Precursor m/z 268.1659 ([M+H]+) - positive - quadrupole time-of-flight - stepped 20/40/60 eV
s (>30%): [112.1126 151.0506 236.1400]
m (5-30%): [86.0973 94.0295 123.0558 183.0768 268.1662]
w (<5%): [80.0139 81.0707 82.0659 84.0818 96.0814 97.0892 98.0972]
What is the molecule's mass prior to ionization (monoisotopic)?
267.1583
Candidate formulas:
C13H21N3O3 (+1.2 ppm), C10H22FN3O4 (-3.0 ppm), C8H22ClN7O (+4.4 ppm), C11H26NO4P (-4.9 ppm), C12H26ClNO3 (-5.6 ppm); 10 CHNOPSFCl formulas within 10 ppm
Write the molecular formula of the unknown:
C13H21N3O3
Total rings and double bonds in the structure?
5
Give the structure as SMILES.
COC(=O)c1cnoc1CN1CCN(C)CC1(C)C
